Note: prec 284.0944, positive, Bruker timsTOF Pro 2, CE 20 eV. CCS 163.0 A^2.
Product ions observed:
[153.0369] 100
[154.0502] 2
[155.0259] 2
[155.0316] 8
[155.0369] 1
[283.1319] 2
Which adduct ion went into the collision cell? [M+H]+
Molecular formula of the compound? C13H17NO4S
Major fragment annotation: 153.0369 C8H9OS+
What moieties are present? carboxylic acid, amide, morpholine, thiophene
Please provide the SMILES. CCc1cc(C(=O)N2CCOCC2C(=O)O)sc1C
